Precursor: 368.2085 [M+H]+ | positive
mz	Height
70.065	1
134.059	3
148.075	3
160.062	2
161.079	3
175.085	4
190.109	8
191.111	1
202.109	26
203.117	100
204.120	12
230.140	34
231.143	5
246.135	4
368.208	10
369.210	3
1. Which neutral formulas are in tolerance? C20H25N5O2 (+1.1 ppm), C14H31Cl2N7 (-1.6 ppm), C16H30FNO7 (+1.6 ppm), C19H30ClN3O2 (-3.9 ppm), C17H29N5O2S (-8.1 ppm); 35 CHNOPSFCl formulas within 10 ppm
2. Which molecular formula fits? C20H25N5O2
3. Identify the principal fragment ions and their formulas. 246.135 C12H16N5O+; 230.140 C12H16N5+; 202.109 C10H12N5+; 190.109 C9H12N5+
4. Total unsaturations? 11
5. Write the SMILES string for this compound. Cc1cccc(C)c1OCC(O)Cn1cnc2c(N3CCCC3)ncnc21
6. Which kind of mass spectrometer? Bruker timsTOF Pro 2
7. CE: 40 eV
8. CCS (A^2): 193.4
